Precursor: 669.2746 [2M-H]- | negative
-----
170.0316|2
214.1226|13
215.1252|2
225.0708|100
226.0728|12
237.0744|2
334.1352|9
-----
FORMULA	C15H21N5O2S
RDBE	8
SMILES	CCc1nc(CNc2cccc(S(=O)(=O)NC3CC3)c2C)n[nH]1
INSTRUMENT	Bruker timsTOF Pro 2
COLLISION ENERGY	60 eV
CCS	242.4
